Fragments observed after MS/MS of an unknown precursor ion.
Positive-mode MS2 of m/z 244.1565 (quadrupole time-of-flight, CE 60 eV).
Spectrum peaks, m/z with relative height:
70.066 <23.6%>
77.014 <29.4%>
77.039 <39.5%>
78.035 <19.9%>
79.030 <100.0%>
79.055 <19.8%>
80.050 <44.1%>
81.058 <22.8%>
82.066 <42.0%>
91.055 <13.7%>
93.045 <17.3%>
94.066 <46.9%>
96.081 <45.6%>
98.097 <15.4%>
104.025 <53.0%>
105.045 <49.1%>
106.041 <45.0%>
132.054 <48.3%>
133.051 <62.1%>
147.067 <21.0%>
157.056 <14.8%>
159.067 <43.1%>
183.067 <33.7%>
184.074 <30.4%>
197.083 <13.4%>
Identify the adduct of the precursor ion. [M+H]+
Neutral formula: C13H17N5
Structural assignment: CN1C2CCC1CN(c1nccnc1C#N)CC2
